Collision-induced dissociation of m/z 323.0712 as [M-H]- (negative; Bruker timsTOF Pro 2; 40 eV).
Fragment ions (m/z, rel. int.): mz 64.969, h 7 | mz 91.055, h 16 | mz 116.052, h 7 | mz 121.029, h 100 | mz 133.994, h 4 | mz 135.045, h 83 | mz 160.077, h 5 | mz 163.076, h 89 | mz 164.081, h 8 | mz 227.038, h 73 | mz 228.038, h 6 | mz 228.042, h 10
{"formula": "C14H16N2O5S", "smiles": "Cc1oncc1NS(=O)(=O)c1cc(C(=O)O)ccc1C(C)C"}
